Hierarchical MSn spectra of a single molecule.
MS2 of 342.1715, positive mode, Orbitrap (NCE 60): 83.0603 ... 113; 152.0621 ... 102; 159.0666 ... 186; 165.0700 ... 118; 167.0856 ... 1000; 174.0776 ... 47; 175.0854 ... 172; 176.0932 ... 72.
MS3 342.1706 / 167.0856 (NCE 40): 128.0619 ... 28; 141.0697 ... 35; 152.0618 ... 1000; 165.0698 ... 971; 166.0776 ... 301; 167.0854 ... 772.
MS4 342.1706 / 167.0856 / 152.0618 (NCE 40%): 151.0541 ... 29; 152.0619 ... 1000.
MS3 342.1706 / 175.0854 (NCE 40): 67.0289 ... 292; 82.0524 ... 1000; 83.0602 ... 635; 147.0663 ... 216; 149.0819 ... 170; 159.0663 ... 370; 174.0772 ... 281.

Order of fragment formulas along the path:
C21H20N5+, minus C8H9N5 gives C13H11+, minus CH3 gives C12H8+
C21H20N5+, minus C13H11 gives C8H9N5+
Fragmented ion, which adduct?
[M+H]+
Which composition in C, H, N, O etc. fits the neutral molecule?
C21H19N5
Candidate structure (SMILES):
Cc1nccn1-c1cc(NC(c2ccccc2)c2ccccc2)ncn1
Known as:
N-(diphenylmethyl)-6-(2-methyl-1H-imidazol-1-yl)pyrimidin-4-amine
